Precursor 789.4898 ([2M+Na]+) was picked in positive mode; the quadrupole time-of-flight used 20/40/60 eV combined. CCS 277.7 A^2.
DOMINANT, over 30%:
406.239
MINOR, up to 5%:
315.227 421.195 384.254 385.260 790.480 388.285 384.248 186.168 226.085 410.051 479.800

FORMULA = C21H37NO3S
PRECURSOR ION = C42H74N2NaO6S2+
SMILES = O=S(=O)(CC)C1CCN(C(=O)C2CC23CCC(C(C)(C)CC)CC3)CC1
NAME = 4-(ethanesulfonyl)-1-[6-(2-methylbutan-2-yl)spiro[2.5]octane-1-carbonyl]piperidine
